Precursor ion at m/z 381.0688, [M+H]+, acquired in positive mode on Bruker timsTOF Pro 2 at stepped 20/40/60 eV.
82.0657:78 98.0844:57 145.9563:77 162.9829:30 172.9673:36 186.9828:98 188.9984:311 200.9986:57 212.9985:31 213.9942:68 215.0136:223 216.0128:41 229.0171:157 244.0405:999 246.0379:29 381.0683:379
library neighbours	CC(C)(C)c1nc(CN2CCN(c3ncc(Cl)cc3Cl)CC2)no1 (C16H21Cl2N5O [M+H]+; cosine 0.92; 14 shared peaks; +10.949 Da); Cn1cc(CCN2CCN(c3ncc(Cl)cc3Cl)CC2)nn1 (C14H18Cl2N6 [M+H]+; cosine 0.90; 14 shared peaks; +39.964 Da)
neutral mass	380.0607
formula	C17H15Cl2FN4O
precursor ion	C17H16Cl2FN4O+
fragments	244.0405 C10H12Cl2N3+; 215.0136 C9H9Cl2N2+; 188.9984 C7H7Cl2N2+
smiles	Fc1ccc2oc(CN3CCN(c4ncc(Cl)cc4Cl)CC3)nc2c1
